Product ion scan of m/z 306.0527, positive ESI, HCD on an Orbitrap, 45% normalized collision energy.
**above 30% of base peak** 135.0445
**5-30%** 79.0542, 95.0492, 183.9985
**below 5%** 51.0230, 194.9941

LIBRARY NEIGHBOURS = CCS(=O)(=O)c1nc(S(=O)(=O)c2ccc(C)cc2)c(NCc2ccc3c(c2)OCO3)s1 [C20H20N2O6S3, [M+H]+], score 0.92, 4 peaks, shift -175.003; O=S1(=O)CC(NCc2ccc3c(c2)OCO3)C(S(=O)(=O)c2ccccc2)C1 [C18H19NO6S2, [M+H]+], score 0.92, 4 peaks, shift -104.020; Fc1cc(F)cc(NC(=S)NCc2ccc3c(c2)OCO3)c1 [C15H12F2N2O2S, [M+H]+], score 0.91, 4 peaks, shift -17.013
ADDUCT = [M+H]+
NEUTRAL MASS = 305.0455
FORMULA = C15H12ClNO4
FRAGMENTS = 135.0445 C8H7O2+, 95.0492 C6H7O+, 79.0542 C6H7+
GROUPS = carboxylic acid; aniline nitrogen; benzene ring; aryl chloride
SMILES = O=C(O)c1cc(NCc2ccc3c(c2)OCO3)ccc1Cl
NAME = 5-[(1,3-benzodioxol-5-ylmethyl)amino]-2-chlorobenzoic acid
